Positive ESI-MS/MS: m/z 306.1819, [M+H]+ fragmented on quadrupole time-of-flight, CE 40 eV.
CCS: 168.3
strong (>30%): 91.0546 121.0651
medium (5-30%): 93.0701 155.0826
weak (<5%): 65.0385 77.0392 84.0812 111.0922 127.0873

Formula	C16H23N3O3
Groups	lactam; methoxy; urea; benzene ring
Name	3-[(2-methoxyphenyl)methyl]-3-methyl-1-(2-oxoazepan-3-yl)urea
Smiles	COc1ccccc1CN(C)C(=O)NC1CCCCNC1=O
